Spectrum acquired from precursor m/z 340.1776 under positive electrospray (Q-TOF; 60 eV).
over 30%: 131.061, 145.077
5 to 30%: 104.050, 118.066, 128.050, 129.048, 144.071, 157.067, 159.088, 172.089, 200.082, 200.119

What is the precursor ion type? [M+H]+
What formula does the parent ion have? C18H22N5O2+
Top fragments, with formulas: 172.089 C10H10N3+; 145.077 C9H9N2+; 131.061 C8H7N2+; 118.066 C8H8N+; 104.050 C7H6N+
Which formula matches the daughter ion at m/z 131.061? C8H7N2+
Precursor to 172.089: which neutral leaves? C8H12N2O2
Give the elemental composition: C18H21N5O2
Note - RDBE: 11
Functional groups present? aniline nitrogen; nitrile; urea; benzene ring
What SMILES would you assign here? Cc1cc(CNC(=O)N2CCCN(c3ccccc3C#N)CC2)no1
Identified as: 4-(2-cyanophenyl)-N-[(5-methyl-1,2-oxazol-3-yl)methyl]-1,4-diazepane-1-carboxamide
